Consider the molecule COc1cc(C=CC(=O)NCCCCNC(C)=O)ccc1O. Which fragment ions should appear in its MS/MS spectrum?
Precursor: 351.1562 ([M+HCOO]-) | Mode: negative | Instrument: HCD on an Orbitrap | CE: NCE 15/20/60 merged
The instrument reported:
305.1490 100
134.0373 20
289.1176 15
149.0610 13
